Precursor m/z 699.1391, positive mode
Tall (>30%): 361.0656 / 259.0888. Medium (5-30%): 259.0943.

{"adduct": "[2M+Na]+", "formula": "C15H18N2O3S2", "instrument": "Bruker timsTOF Pro 2", "collision_energy": "60 eV", "ccs": "246.4"}
